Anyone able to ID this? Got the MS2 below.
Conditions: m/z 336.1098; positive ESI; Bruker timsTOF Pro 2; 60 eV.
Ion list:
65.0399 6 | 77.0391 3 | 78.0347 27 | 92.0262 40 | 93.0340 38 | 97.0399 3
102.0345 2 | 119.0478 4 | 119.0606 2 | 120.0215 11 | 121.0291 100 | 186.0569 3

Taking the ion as [M+H]+, the neutral mass is 336.1098 - 1.0073 = 335.1025 Da.
Entry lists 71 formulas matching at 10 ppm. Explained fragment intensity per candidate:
C14H14FN5O4 -1.4 ppm, 100%
C17H13N5O3 +2.0 ppm, 100%
C15H18N3O4P -2.9 ppm, 100%
C16H18ClN3O3 -3.4 ppm, 100%
C12H14ClN9O +4.6 ppm, 100%
Coverage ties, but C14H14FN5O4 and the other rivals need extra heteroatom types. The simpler C17H13N5O3 is right (+2.0 ppm; RDBE 14).
Major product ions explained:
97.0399 C4H5N2O+, loss of C13H9N3O2
93.0340 C6H5O+, loss of C11H9N5O2
78.0347 C5H4N+, loss of C12H10N4O3
77.0391 C6H5+, loss of C11H9N5O3; phenyl
65.0399 C5H5+, loss of C12H9N5O3
Substructures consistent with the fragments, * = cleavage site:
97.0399 *Cc1noc(C)n1
93.0340 *Oc1ccccc1*
78.0347 *c1ccccn1
77.0391 *c1ccccc1*
This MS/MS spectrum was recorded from c1cccc(OCc2noc(C)n2)c1-c1nc(-c2ccccn2)no1, which has the formula C17H13N5O3.
